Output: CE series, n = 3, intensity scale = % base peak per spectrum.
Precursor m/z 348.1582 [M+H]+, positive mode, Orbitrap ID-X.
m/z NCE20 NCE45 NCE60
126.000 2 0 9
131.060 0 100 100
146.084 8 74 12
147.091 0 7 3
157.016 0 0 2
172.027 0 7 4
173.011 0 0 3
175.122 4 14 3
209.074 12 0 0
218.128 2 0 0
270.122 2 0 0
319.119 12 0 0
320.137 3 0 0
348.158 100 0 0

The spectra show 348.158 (C17H23ClN5O+) as the strongest signal at low energy, with 131.060 (C8H7N2+) taking its place at high energy.
Question: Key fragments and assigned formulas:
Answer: 319.119 C15H18ClN5O+, 175.122 C11H15N2+, 146.084 C9H10N2+, 131.060 C8H7N2+
Question: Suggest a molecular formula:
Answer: C17H22ClN5O
Question: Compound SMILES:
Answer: CCN(CC)c1ccc(C=NNC(=O)c2c(Cl)c(C)nn2C)cc1
Question: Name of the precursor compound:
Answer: 4-chloro-N'-[4-(diethylamino)benzylidene]-1,3-dimethyl-1H-pyrazole-5-carbohydrazide
